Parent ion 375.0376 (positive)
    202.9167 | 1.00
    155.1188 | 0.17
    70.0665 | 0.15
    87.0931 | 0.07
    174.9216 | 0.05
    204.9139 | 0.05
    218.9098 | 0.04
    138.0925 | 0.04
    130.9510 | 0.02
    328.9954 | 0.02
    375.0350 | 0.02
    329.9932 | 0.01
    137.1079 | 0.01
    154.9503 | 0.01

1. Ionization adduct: [M+H]+
2. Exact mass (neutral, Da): 374.0300
3. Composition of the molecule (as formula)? C14H19BrN2O3S
4. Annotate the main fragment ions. 218.9098 C6H4BrO2S+; 202.9167 C6H4BrOS+; 174.9216 C5H4BrS+; 155.1188 C8H15N2O+; 138.0925 C8H12NO+; 87.0931 C4H11N2+; 70.0665 C4H8N+
5. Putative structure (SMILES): CC(CS(=O)(=O)c1ccc(Br)cc1)C(=O)N1CCC(N)C1
6. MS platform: Bruker timsTOF Pro 2
7. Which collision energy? 40 eV
8. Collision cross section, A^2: 180.6
